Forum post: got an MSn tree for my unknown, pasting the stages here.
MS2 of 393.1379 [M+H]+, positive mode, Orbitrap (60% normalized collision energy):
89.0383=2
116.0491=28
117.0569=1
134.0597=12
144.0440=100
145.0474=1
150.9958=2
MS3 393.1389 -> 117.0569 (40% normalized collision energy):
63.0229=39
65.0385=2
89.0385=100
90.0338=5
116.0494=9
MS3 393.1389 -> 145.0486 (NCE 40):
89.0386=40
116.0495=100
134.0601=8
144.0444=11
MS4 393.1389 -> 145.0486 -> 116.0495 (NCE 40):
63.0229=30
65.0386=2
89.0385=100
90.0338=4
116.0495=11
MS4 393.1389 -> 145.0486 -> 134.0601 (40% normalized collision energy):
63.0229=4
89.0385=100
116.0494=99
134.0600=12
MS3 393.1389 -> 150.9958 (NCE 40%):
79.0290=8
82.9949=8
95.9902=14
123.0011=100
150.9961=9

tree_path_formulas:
C21H21N4O2S+ -(C13H14N3O2S)-> C8H7N+
C21H21N4O2S+ -(C15H18N2O)-> C6H3N2OS+
1. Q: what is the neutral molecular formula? C21H20N4O2S
2. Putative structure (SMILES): O=C(c1cc2ccccn2c1)N1CCCC(Cc2nc(-c3ccsc3)no2)C1
